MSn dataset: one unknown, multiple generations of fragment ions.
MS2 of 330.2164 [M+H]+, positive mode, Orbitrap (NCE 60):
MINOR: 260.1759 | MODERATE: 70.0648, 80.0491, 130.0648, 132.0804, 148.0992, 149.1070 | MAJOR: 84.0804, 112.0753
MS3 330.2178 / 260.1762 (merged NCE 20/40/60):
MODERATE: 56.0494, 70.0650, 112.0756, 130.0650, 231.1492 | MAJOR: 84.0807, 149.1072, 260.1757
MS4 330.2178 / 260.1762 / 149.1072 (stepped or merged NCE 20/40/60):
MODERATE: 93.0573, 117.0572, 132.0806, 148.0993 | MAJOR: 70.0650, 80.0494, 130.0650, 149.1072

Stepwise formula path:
C19H28N3O2+, minus C4H6O gives C15H22N3O+, minus C6H9NO gives C9H13N2+
- Formula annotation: C19H27N3O2
- Propose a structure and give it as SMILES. CCCC(=O)N1CCCC(C(=O)N2CCCC2c2ccncc2)C1
